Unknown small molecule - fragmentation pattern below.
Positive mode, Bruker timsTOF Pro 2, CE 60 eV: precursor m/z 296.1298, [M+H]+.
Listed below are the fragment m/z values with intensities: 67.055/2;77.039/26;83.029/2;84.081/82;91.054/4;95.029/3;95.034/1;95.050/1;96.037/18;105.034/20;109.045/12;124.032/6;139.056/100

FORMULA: C15H18FNO4
SMILES: COc1ccc(CC(=O)NC2(C(=O)O)CCCC2)cc1F
